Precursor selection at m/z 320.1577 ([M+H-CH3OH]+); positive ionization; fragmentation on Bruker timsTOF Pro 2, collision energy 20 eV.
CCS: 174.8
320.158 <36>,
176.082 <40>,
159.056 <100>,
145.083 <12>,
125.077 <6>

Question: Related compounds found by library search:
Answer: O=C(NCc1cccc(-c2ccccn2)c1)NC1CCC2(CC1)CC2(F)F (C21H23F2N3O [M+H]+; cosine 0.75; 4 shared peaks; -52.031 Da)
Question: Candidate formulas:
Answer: C20H27ClFNO (+0.3 ppm), C18H23F2N3O2 (+2.3 ppm), C12H26ClN7O3 (-5.5 ppm); 42 CHNOPSFCl formulas within 10 ppm
Question: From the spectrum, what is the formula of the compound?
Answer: C18H23F2N3O2
Question: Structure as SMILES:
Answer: COC1(CNC(=O)c2nn(C)c3ccccc23)CCC(C(F)F)CC1
Question: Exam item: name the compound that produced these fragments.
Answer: N-{[4-(difluoromethyl)-1-methoxycyclohexyl]methyl}-1-methyl-1H-indazole-3-carboxamide
